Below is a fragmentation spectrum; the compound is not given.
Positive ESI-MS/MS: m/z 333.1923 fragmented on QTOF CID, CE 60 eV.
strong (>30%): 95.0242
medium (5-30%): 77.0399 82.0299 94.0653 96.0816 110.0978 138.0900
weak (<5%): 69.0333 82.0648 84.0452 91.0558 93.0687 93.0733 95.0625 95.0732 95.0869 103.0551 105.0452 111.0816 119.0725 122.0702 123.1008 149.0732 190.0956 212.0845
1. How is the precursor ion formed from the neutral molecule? [M+H]+
2. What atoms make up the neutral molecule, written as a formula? C17H24N4O3
3. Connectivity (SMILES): O=C1CCC(NC(=O)c2ccnn2C2CCOCC2)C(C2CC2)N1
